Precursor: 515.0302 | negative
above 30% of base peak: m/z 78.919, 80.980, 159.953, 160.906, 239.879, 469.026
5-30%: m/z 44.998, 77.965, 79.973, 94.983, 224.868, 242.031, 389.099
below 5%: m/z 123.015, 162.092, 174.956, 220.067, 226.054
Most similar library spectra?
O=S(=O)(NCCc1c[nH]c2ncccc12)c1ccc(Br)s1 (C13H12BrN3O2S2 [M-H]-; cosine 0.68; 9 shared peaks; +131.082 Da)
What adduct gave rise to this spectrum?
[M+HCOO]-
Mass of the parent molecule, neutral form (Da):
470.0333
What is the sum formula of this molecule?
C19H23BrN2O3S2
Annotated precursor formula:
C20H24BrN2O5S2-
Precursor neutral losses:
CH2O2 (formic acid from the adduct) to 469.026
Proposed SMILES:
Cc1ccccc1CNC(=O)C1(C)CCN(S(=O)(=O)c2ccc(Br)s2)CC1
Give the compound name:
1-[(5-BROMOTHIOPHEN-2-YL)SULFONYL]-4-METHYL-N-[(2-METHYLPHENYL)METHYL]PIPERIDINE-4-CARBOXAMIDE
Instrument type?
Orbitrap ID-X, MSn scans merged into one pseudo-MS2
Energy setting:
stepped or merged NCE 15/20/40/60
